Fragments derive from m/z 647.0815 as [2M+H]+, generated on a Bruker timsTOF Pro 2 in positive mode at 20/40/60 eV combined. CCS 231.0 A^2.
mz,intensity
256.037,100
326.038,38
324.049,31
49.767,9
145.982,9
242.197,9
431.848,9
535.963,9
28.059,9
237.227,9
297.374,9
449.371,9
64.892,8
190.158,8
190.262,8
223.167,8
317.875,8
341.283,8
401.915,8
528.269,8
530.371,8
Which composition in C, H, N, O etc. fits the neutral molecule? C15H14ClNO3S
Putative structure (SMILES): COC(=O)c1ccc(Cl)c(NC(=O)Cc2ccsc2)c1C
